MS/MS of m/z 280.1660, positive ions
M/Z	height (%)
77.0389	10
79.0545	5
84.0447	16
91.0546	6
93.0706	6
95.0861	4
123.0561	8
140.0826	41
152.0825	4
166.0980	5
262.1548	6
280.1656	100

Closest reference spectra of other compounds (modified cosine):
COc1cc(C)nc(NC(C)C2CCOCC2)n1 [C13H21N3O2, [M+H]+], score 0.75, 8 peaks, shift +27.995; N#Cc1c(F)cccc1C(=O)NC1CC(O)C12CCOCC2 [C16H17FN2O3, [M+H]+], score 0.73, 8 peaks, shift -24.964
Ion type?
[M+H]+
Which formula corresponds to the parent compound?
C14H21N3O3
In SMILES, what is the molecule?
COc1cc(C)nc(NC2CC(O)C23CCOCC3)n1
Which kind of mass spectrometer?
Bruker timsTOF Pro 2
CE:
stepped 20/40/60 eV
Collision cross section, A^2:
161.4
